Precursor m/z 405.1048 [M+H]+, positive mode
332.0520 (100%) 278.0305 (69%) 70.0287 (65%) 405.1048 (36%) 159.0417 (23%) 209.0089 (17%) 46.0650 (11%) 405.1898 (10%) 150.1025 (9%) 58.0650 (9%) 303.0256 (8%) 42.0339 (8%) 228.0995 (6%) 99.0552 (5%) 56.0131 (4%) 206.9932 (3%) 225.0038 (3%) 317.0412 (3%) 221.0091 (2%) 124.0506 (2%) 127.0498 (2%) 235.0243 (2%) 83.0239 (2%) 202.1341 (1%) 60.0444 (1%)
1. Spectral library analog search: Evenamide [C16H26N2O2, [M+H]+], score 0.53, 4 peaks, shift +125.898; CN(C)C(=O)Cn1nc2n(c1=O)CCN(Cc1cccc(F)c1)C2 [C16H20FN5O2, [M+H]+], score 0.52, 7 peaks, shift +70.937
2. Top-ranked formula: C15H16ClF3N6O2
3. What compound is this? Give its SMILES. CN(C)C(=O)Cn1nc2n(c1=O)CCN(c1ncc(C(F)(F)F)cc1Cl)C2
4. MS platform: Orbitrap ID-X
5. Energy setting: stepped or merged NCE 20/30/60
